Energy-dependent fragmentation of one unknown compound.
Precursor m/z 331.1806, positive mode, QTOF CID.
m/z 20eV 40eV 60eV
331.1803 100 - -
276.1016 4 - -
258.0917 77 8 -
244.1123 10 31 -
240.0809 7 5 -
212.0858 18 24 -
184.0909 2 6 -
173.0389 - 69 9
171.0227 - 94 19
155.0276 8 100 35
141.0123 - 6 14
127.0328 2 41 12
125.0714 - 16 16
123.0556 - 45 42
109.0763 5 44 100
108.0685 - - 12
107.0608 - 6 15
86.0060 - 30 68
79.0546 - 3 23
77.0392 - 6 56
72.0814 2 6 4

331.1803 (C14H27N4O3S+) rules the low-energy spectrum, and 109.0763 (C6H9N2+) rules the high-energy one.
adduct	[M+H]+
fragments	258.0917 C10H16N3O3S+, 244.1123 C10H18N3O2S+, 212.0858 C9H14N3OS+, 155.0276 C6H7N2OS+, 141.0123 C5H5N2OS+, 127.0328 C5H7N2S+, 109.0763 C6H9N2+, 108.0685 C6H8N2+
formula	C14H26N4O3S
smiles	C(C(=O)NCCC)n1nc(C)c(S(=O)(=O)N(CC)CC)c1C
